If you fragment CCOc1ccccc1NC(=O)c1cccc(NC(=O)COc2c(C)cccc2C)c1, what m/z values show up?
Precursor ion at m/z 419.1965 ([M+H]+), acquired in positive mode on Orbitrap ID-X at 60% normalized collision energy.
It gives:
strong (>30%): 105.0569 [C7H7N+] 133.0518 [C8H7NO+]
medium (5-30%): 104.0491 [C7H6N+] 132.0440 [C8H6NO+] 134.0596 [C8H8NO+] 123.0674 [C7H9NO+] 121.0643 [C8H9O+] 160.0389 [C9H6NO2+] 161.0467 [C9H7NO2+] 120.0439 [C7H6NO+]
weak (<5%): 282.1127 [C17H16NO3+] 254.1174 [C16H16NO2+]
